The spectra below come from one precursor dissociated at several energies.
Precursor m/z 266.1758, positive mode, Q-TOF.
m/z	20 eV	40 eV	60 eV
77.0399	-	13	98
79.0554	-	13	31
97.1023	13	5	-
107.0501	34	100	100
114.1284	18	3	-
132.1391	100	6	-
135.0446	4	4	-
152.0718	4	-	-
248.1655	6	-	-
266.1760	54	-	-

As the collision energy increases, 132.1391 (C7H18NO+) gives way to 107.0501 (C7H7O+) as the dominant ion.
Adduct	[M+H]+
Fragments	132.1391 C7H18NO+; 114.1284 C7H16N+; 107.0501 C7H7O+; 97.1023 C7H13+; 79.0554 C6H7+; 77.0399 C6H5+
Formula	C15H23NO3
Smiles	O=C(Cc1ccccc1O)NC(CO)CC(C)(C)C
